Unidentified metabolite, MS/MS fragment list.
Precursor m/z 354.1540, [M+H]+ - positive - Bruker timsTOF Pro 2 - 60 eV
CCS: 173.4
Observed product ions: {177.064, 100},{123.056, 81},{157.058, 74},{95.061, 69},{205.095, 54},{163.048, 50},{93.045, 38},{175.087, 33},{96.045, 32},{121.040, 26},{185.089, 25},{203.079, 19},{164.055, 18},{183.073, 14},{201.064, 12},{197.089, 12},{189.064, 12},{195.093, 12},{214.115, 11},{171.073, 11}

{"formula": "C16H18F3N5O", "smiles": "Cc1nnccc1C(=O)N1CCCC(c2nc(C(F)(F)F)cn2C)C1"}
